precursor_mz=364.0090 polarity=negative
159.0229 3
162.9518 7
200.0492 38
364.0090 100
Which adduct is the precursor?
[M-H]-
Neutral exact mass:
365.0168
Formula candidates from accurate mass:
C11H10ClF2N5O3S (+0.5 ppm), C13H14Cl2FN3O2S (-1.4 ppm), C10H8F5NO8 (-2.0 ppm), C9H14F2NO8PS (+4.6 ppm); 74 CHNOPSFCl formulas within 5 ppm
What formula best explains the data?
C13H14Cl2FN3O2S
Interpreted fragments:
200.0492 C7H10N3O2S-, 162.9518 C6H2Cl2F-
Any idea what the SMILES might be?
Cc1cnn(C)c1S(=O)(=O)NC(C)c1cc(F)c(Cl)cc1Cl
MS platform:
Orbitrap ID-X
CE:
NCE 20%
